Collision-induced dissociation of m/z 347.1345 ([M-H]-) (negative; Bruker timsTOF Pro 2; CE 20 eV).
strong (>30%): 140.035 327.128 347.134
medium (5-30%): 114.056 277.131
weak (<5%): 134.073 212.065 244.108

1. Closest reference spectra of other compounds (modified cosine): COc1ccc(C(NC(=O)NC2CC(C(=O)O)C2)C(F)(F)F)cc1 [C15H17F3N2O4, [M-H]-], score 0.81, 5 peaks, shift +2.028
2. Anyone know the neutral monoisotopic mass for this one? 348.1409
3. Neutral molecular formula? C14H19F3N4O3
4. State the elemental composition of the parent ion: C14H18F3N4O3-
5. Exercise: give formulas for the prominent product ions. 327.128 C14H17F2N4O3-, 277.131 C13H17N4O3-, 140.035 C6H6NO3-, 114.056 C5H8NO2-
6. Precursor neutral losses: FH (hydrogen fluoride) to 327.128
7. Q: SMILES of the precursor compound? Cc1nn(C)c(C)c1C(NC(=O)NC1CC(C(=O)O)C1)C(F)(F)F
